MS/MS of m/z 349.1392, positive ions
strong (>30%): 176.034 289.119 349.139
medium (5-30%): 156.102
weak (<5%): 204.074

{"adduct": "[M+H]+", "formula": "C17H20N2O6", "precursor_ion": "C17H21N2O6+", "rdbe": "9", "smiles": "COC(=O)C(O)C1CCN(C(=O)c2cccc3c2oc(=O)n3C)CC1", "instrument": "Orbitrap ID-X", "collision_energy": "NCE 20%"}
